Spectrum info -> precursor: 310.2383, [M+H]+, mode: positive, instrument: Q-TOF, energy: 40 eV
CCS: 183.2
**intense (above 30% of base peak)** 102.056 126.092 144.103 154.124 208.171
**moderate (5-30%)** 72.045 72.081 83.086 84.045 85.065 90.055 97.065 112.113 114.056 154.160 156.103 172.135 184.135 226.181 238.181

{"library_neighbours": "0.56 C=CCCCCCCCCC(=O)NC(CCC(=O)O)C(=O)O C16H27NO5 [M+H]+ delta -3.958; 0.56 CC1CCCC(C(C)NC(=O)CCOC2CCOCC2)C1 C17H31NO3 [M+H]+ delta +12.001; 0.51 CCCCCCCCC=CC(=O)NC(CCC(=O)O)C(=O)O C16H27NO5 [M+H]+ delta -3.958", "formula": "C18H31NO3", "fragments": "208.171 C13H22NO+; 154.124 C9H16NO+; 126.092 C7H12NO+", "groups": "amide", "smiles": "O=C(CCOC1CCOCC1)N(CC1CC1)C1CCCCC1"}
